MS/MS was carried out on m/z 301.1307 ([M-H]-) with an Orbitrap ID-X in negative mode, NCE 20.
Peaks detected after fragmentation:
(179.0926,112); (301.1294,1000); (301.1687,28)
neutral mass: 302.1379
formula: C15H18N4O3
smiles: Cc1cc(C(=O)Nc2nn(C)c3c2CC(C)C(=O)N3)c(C)o1
